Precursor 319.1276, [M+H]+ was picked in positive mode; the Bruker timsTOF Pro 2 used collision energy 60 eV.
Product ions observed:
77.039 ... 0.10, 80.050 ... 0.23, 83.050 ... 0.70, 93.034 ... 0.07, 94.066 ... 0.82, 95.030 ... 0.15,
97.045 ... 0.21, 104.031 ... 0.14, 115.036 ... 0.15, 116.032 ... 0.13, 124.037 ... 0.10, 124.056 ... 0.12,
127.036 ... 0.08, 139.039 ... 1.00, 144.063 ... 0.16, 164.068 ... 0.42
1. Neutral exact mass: 318.1191
2. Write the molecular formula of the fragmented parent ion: C14H18F3N2O3+
3. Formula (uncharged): C14H17F3N2O3
4. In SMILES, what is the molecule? Cc1cc(CO)oc1C(=O)NCC12CNCC1(C(F)(F)F)C2
